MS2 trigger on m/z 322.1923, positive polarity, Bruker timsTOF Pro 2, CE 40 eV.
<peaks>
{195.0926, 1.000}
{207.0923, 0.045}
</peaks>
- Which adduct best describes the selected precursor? [M+H]+
- Formulas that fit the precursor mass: C20H23N3O (+2.8 ppm), C19H28ClNO (-2.9 ppm), C14H25F2N3O3 (-4.3 ppm), C13H20FN9 (+7.6 ppm); 16 CHNOPSFCl formulas within 10 ppm
- Molecular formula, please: C20H23N3O
- What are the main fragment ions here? 207.0923 C14H11N2+, 195.0926 C13H11N2+
- Annotated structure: COCC(NCc1c(-c2ccccc2)nc2ccccn12)C1CC1
- Name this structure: (1-cyclopropyl-2-methoxyethyl)({2-phenylimidazo[1,2-a]pyridin-3-yl}methyl)amine
